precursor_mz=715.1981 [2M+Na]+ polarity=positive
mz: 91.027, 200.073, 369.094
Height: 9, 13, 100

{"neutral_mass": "346.1041", "formula": "C17H13F3N4O", "smiles": "c1(F)ccccc1Cn1nnc(NC(=O)c2cc(F)cc(F)c2)c1C", "instrument": "Bruker timsTOF Pro 2", "collision_energy": "60 eV", "ccs": "268.5"}
